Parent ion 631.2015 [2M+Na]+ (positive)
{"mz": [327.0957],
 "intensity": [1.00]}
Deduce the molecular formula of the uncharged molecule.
C15H16N2O5
Top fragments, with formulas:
327.0957 C15H16N2NaO5+
MS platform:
Bruker timsTOF Pro 2
Energy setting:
20 eV
Collision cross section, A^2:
238.8
